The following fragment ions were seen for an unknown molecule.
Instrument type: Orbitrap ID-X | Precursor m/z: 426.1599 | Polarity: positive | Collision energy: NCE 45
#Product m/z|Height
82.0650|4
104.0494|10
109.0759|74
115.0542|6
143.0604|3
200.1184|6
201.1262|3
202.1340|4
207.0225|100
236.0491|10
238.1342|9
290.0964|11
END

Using [M+H]+, the arithmetic 426.1599 - 1.0073 gives 425.1526 Da for M.
Formula: C21H23N5O3S, +1.1 ppm, RDBE 13 (one of 91 candidates at 5 ppm).
Main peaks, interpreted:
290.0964 C14H16N3O2S+, loss of C7H8N2O
236.0491 C10H10N3O2S+, loss of C11H14N2O
207.0225 C9H7N2O2S+, loss of C12H17N3O
202.1340 C12H16N3+, loss of C9H8N2O3S
200.1184 C12H14N3+, loss of C9H10N2O3S
143.0604 C9H7N2+, loss of C12H17N3O3S
109.0759 C6H9N2+, loss of C15H15N3O3S
82.0650 C5H8N+, loss of C16H16N4O3S
Observed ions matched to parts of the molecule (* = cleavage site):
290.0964 *C1CCCN(S(=O)(=O)c2cnn(-c3ccccc3)c2)C1
207.0225 *S(=O)(=O)c1cnn(-c2ccccc2)c1
143.0604 *c1cnn(-c2ccccc2)c1
109.0759 *Nc1ccc(C)cn1
The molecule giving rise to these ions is Cc1ccc(NC(=O)C2CCCN(S(=O)(=O)c3cnn(-c4ccccc4)c3)C2)nc1 (C21H23N5O3S).
